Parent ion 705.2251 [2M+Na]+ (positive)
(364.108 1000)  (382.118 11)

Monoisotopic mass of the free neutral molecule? 341.1176. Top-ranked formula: C18H16FN3O3. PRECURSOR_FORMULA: C36H32F2N6NaO6+. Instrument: Bruker timsTOF Pro 2. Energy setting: 20 eV. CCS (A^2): 287.8.
